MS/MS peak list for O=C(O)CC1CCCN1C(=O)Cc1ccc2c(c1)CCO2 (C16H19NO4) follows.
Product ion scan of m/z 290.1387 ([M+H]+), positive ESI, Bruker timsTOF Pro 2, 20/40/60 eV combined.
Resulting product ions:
70.065, 16 <C4H8N+> / 77.039, 5 <C6H5+> / 79.055, 5 <C6H7+> / 103.055, 5 <C8H7+> / 105.070, 12 <C8H9+> / 112.076, 2 <C6H10NO+> / 130.087, 51 <C6H12NO2+> / 133.065, 100 <C9H9O+> / 230.118, 19 <C14H16NO2+> / 272.129, 27 <C16H18NO3+> / 290.139, 27 <C16H20NO4+>
Collision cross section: 167.9
